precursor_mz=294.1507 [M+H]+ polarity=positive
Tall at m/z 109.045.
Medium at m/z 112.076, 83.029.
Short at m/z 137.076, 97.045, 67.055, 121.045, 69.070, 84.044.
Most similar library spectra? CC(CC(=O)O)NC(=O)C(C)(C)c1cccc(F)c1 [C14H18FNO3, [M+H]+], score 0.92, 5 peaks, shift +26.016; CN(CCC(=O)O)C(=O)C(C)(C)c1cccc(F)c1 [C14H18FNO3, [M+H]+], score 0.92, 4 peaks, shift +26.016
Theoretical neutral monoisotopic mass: 293.1427
MolecularFormula: C16H20FNO3
Formula, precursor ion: C16H21FNO3+
MS2 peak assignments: 137.076 C9H10F+; 112.076 C6H10NO+; 109.045 C7H6F+
Which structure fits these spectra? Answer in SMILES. CC(C)(C(=O)NC1CCC(C(=O)O)C1)c1cccc(F)c1
Name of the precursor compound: 3-[2-(3-fluorophenyl)-2-methylpropanamido]cyclopentane-1-carboxylic acid
MS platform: Bruker timsTOF Pro 2
Which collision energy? 60 eV
CCS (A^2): 166.1
